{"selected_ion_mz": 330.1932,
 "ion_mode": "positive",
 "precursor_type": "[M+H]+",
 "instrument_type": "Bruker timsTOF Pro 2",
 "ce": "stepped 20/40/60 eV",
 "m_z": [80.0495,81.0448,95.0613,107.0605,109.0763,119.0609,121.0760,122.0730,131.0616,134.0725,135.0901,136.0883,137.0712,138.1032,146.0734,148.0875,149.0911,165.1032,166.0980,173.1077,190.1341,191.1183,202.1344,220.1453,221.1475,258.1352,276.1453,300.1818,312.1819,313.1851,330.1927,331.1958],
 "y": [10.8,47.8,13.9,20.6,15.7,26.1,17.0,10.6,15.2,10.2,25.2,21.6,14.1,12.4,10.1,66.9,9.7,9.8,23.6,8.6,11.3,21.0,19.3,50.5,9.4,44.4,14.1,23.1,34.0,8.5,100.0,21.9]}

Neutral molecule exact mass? 329.1852. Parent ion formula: C17H24N5O2+. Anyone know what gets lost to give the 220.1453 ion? C5H6N2O. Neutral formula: C17H23N5O2. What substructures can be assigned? secondary amine, pyrazole. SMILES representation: o1nc(C2CC2)nc1CNC1CCOC1c1ccnn1CC1CC1.
